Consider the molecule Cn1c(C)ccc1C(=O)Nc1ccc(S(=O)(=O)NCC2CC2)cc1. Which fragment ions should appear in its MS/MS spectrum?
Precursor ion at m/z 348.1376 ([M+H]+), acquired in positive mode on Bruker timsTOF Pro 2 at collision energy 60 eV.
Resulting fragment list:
77.040  4.6 [C6H5+]
78.035  2.1 [C5H4N+]
80.051  9.9 [C5H6N+]
81.058  10.7 [C5H7N+]
93.058  2.7 [C6H7N+]
94.066  18.1 [C6H8N+]
96.082  14.0 [C6H10N+]
122.061  100.0 [C7H8NO+]
Collision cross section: 193.3
